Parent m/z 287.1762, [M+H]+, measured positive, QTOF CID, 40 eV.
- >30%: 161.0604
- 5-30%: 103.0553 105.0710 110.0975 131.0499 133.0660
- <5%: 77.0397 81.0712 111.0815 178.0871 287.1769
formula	C17H22N2O2
groups	amide, secondary amine, benzene ring, pyrrolidine
smiles	O=C(NC12CCCC1NCC2)c1cccc2c1CCOC2
